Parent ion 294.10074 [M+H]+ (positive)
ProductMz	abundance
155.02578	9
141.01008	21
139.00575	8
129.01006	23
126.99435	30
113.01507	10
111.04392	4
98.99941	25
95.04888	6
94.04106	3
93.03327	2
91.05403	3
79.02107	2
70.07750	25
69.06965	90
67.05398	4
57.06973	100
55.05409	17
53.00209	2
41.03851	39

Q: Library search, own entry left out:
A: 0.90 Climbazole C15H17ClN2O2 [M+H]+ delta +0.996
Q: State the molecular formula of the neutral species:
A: C14H16ClN3O2
Q: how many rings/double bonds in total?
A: 8
Q: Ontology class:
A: Benzenoids > Phenol ethers
Q: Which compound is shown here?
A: triadimefon
Q: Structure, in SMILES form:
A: CC(C)(C)C(=O)C(Oc1ccc(Cl)cc1)n1cncn1
Q: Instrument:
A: Orbitrap ID-X
Q: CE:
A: NCE 60
